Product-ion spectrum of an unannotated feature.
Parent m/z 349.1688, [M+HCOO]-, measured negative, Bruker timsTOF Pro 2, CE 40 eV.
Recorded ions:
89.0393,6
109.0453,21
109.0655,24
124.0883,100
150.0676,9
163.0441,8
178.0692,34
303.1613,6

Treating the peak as [M+HCOO]- leaves a neutral of 349.1688 - 44.9982 = 304.1706 Da.
Candidates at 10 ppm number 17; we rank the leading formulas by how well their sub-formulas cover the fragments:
C13H22F2N4O2 -1.6 ppm, 100%
C16H21FN4O +2.2 ppm, 100%
C9H18F2N10 +7.2 ppm, 100%
Explained-intensity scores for C16H21FN4O and C9H18F2N10 are indistinguishable; the molecular formula is C16H21FN4O (+2.2 ppm, RDBE 8).
Main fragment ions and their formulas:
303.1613 C16H20FN4O-, loss of formic acid from the adduct (CH2O2)
178.0692 C10H9FNO-, loss of C7H13N3O2
150.0676 C7H8N3O-, loss of C10H14FNO2
124.0883 C6H10N3-, loss of C11H12FNO3
109.0453 C7H6F-, loss of C10H16N4O3
Matched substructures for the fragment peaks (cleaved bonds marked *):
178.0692 *C(=O)NC(C)c1ccc(C)c(F)c1
150.0676 *C(=O)Nc1cn(C)nc1CC
124.0883 *Nc1cn(C)nc1CC
109.0453 *c1ccc(C)c(F)c1
Structure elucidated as CCc1nn(C)cc1NC(=O)NC(C)c1ccc(C)c(F)c1; its formula is C16H21FN4O.
